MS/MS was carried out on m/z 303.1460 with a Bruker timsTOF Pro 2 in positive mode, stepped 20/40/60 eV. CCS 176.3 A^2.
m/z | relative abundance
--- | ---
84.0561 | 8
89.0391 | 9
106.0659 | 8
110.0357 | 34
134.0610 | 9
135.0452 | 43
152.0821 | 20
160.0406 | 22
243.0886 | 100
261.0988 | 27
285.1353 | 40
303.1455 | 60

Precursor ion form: [M+H]+. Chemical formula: C15H18N4O3. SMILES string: CC(C)n1cc(NC(=O)NCc2cccc(C(=O)O)c2)cn1. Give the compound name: 3-[({[1-(propan-2-yl)-1H-pyrazol-4-yl]carbamoyl}amino)methyl]benzoic acid.
